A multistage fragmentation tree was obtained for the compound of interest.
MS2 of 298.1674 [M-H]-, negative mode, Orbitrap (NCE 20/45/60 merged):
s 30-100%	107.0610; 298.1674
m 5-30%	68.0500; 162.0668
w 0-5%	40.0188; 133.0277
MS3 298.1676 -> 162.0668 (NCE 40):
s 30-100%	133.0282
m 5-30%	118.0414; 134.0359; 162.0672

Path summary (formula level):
C16H20N5O- -(C8H12N2)-> C8H8N3O-
FORMULA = C16H21N5O
SMILES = n1ccnc(NC(=O)c2cc(C3CC3)nn2CC)c1CCC
